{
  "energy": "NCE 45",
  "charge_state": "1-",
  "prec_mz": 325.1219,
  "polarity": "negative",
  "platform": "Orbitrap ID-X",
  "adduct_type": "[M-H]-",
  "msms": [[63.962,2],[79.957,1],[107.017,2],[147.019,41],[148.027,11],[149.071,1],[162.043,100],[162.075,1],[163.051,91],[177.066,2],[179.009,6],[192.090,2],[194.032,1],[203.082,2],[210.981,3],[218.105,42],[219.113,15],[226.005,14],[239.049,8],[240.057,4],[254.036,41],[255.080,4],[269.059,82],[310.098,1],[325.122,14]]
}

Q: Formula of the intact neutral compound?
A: C15H22N2O4S
Q: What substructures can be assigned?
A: lactam; aniline nitrogen; sulfonamide; benzene ring
Q: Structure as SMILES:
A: O1CC(C)(C)C(=O)N(C)c2ccc(NS(=O)(=O)C(C)C)cc21
